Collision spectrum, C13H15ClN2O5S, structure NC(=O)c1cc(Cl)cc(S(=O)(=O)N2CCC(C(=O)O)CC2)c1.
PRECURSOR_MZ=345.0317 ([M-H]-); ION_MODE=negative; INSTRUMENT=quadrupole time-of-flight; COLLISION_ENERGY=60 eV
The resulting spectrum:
m/z | abundance | Ion
217.967 | 23 | C7H5ClNO3S-
189.974 | 433 | C6H5ClNO2S-
174.963 | 999 | C6H4ClO2S-
157.962 | 23 | C6H3ClOS-
154.007 | 58 | C7H5ClNO-
148.044 | 57 | C5H10NO2S-
126.996 | 39 | 
126.012 | 110 | C6H5ClN-
125.002 | 27 | 
111.001 | 337 | C6H4Cl-
90.034 | 20 | C6H4N-
Ion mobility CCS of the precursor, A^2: 169.1
